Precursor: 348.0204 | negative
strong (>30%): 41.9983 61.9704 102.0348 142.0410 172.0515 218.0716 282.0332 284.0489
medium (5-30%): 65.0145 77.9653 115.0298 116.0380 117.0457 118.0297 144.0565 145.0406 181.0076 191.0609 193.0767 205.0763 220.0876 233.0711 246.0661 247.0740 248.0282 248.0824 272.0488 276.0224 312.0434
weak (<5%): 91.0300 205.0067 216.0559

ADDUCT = [M-H]-
CANDIDATE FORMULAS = C11H10F3N5OS2 (-0.6 ppm), C11H11NO12 (-1.3 ppm), C13H5F6N3O2 (-2.6 ppm), C15H12ClN3O3S (-3.2 ppm); 55 CHNOPSFCl formulas within 5 ppm
FORMULA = C15H12ClN3O3S
DIAGNOSTIC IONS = 41.9983 = cyanate
RDBE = 11
SMILES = O=C(CCl)Nc1cccc(NC2=NS(=O)(=O)c3ccccc32)c1
INSTRUMENT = Orbitrap ID-X
COLLISION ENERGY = NCE 60%
